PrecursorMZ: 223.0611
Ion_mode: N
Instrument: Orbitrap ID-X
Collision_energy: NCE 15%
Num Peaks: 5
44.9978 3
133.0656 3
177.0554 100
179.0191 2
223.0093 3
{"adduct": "[M+HCOO]-", "formula": "C10H10O3", "smiles": "O=C(O)C1CC1c1cccc(O)c1", "name": "2-(3-hydroxyphenyl)cyclopropane-1-carboxylic acid"}
